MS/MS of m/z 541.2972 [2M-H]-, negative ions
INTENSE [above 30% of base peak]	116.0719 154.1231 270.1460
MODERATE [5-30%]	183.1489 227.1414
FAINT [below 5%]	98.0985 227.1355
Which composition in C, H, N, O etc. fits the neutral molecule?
C12H21N3O4
Peak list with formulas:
270.1460 C12H20N3O4-; 154.1231 C9H16NO-; 116.0719 C5H10NO2-
What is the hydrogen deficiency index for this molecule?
4
Suggested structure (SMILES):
CC(C)N(CC(=O)O)C(=O)C1CCCN(C(N)=O)C1
Any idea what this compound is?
2-[1-(1-carbamoylpiperidin-3-yl)-N-(propan-2-yl)formamido]acetic acid
Instrument:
Bruker timsTOF Pro 2
CE:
60 eV
CCS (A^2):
226.4
